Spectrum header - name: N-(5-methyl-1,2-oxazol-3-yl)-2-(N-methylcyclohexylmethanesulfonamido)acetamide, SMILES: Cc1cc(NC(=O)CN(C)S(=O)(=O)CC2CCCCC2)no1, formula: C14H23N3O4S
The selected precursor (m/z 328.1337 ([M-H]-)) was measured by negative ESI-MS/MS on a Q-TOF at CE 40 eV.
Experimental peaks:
63.962: 0.05 (O2S-), 93.996: 0.10 (CH4NO2S-), 96.032: 0.03, 96.034: 0.03 (C4H4N2O-), 97.041: 1.00 (C4H5N2O-), 109.040: 0.04 (C5H5N2O-), 112.052: 0.51, 126.066: 0.07 (C5H8N3O-), 153.054: 0.23, 168.078: 0.89 (C7H10N3O2-), 190.091: 0.03 (C8H16NO2S-), 230.085: 0.05 (C10H16NO3S-)
CCS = 177.1
